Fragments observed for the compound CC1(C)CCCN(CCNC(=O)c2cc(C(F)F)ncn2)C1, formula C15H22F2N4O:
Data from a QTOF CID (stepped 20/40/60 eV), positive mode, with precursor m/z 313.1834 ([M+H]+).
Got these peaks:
BEGIN PEAKS
109.0203=2.7
114.1285=7.7
129.0264=22.6
140.1440=2.6
156.0377=14.4
157.0213=4.6
172.0687=3.1
182.0529=4.9
200.0641=52.8
313.1845=100.0
END PEAKS
